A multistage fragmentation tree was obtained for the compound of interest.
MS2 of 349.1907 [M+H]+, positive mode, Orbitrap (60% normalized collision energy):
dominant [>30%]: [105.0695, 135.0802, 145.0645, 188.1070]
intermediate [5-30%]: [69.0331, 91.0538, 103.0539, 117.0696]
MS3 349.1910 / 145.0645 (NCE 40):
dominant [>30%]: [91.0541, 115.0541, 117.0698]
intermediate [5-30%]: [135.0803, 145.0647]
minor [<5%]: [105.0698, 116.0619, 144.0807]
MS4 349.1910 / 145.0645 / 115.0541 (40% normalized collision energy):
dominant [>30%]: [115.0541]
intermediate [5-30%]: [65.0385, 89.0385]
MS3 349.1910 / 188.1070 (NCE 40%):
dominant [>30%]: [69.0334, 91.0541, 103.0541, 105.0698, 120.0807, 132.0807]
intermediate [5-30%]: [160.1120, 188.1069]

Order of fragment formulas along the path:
C22H25N2O2+, minus C12H16N2O gives C10H9O+, minus CH2O gives C9H7+
C22H25N2O2+, minus C10H11NO gives C12H14NO+
1. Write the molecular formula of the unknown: C22H24N2O2
2. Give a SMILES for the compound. O=C(NCc1ccc(CN2CCCC2=O)cc1)c1cccc2c1CCC2
